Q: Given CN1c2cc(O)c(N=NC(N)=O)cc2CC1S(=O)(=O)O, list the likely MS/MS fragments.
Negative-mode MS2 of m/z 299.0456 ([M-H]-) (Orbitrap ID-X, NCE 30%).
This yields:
dominant, above 30% of base peak	80.9647 / 256.0388
intermediate, 5-30%	146.0607
minor, below 5%	174.0667 / 282.0182 / 299.0445
